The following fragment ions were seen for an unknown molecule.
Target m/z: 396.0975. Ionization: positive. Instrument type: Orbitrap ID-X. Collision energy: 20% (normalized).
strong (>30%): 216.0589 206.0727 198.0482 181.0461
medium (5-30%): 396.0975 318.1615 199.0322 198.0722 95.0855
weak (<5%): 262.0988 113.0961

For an [M+H]+ ion, the uncharged species has mass 396.0975 - 1.0073 = 395.0902 Da.
Taking C20H17ClF3NO2 from the 88 candidates at 5 ppm (+0.6 ppm error, RDBE 11).
Consistent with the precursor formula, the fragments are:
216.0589 C10H12ClFNO+, loss of C10H6F2O
206.0727 C12H13ClN+, loss of C8H5F3O2
199.0322 C10H9ClFO+, loss of C10H9F2NO
198.0722 C10H10F2NO+, loss of C10H8ClFO
198.0482 C10H10ClFN+, loss of C10H8F2O2
181.0461 C10H7F2O+, loss of C10H11ClFNO
Pieces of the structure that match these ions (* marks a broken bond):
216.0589 *NC1CCOC1c1ccc(Cl)c(F)c1
199.0322 *C1CCOC1c1ccc(Cl)c(F)c1
198.0722 *NC(=O)C1CC1c1c(F)cccc1F
181.0461 *C(=O)C1CC1c1c(F)cccc1F
Best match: O=C(NC1CCOC1c1ccc(Cl)c(F)c1)C1CC1c1c(F)cccc1F [C20H17ClF3NO2]
